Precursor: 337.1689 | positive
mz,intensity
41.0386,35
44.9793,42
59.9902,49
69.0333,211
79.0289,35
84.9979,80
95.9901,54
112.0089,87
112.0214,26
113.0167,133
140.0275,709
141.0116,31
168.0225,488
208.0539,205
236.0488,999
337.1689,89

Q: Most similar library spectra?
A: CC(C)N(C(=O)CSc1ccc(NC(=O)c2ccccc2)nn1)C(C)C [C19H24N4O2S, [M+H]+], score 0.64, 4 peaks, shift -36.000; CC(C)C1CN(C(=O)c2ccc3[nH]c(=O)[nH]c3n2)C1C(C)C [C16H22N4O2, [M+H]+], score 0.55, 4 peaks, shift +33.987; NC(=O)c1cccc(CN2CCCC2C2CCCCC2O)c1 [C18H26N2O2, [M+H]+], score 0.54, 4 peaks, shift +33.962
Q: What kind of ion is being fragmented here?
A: [M+H]+
Q: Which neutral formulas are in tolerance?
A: C14H26FN2O4P (+0.6 ppm), C16H24N4O2S (-1.1 ppm), C16H30ClO3P (-1.4 ppm), C18H25ClN2O2 (+3.5 ppm); 19 CHNOPSFCl formulas within 5 ppm
Q: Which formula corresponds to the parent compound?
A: C16H24N4O2S
Q: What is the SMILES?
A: CC(C)N(C(=O)CSc1ccc(NC(=O)C2CC2)nn1)C(C)C
Q: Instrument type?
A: Orbitrap ID-X, MSn scans merged into one pseudo-MS2
Q: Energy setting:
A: stepped or merged NCE 15/20/40/60
